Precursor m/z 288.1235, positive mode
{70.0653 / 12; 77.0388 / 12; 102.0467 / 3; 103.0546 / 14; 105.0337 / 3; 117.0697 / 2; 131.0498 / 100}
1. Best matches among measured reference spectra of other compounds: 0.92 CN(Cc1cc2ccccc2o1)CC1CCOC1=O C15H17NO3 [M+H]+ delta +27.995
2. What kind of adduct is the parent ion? [M+H]+
3. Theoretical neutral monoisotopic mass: 287.1158
4. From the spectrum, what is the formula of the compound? C16H17NO4
5. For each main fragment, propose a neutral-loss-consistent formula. 131.0498 C9H7O+, 103.0546 C8H7+, 77.0388 C6H5+, 70.0653 C4H8N+
6. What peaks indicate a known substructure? 77.0388 = phenyl, 70.0653 = pyrrolinium (proline/pyrrolidine immonium)
7. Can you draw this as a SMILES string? O=C(O)C1CCCN1C(=O)CCc1cc2ccccc2o1
8. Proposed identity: 1-[3-(1-benzofuran-2-yl)propanoyl]pyrrolidine-2-carboxylic acid
9. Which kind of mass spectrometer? Bruker timsTOF Pro 2
10. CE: 60 eV
11. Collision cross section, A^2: 165.1
